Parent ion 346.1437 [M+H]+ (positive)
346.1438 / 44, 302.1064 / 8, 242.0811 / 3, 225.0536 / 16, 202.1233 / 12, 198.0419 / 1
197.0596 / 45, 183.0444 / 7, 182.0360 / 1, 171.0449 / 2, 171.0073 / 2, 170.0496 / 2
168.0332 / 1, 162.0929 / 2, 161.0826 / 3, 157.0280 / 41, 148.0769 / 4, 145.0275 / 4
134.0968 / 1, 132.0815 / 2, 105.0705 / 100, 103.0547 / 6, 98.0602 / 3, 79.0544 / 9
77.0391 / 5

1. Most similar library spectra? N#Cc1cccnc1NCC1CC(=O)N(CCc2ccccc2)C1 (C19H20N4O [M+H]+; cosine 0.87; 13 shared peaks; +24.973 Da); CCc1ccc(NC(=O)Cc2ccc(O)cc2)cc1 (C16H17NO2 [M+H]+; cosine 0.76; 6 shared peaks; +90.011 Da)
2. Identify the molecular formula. C17H20ClN5O
3. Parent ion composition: C17H21ClN5O+
4. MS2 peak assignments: 225.0536 C9H10ClN4O+; 202.1233 C13H16NO+; 197.0596 C8H10ClN4+; 157.0280 C5H6ClN4+; 105.0705 C8H9+
5. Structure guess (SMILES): C1C(CNc2ncnc(N)c2Cl)CC(=O)N1CCc1ccccc1
6. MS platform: Bruker timsTOF Pro 2
7. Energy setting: 40 eV
8. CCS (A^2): 173.9
